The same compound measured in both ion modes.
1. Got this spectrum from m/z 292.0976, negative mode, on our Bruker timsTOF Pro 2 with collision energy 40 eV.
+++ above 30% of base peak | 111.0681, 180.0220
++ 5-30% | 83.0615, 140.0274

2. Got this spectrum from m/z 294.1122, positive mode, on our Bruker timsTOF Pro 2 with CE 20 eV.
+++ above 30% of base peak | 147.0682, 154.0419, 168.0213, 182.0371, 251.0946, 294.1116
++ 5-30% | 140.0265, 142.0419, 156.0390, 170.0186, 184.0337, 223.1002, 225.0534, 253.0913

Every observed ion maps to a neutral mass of 293.1049 from 292.0976 as [M-H]-; 293.1049 from 294.1122 as [M+H]+.
1. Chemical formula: C13H16ClN5O
2. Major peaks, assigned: from the [M+H]+ precursor, 182.0371 C9H9ClNO+, 168.0213 C8H7ClNO+, 154.0419 C8H9ClN+, 142.0419 C7H9ClN+, 140.0265 C7H7ClN+
3. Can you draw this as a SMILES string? Cc1ccc(NC(=O)Cn2nnnc2C(C)C)c(Cl)c1
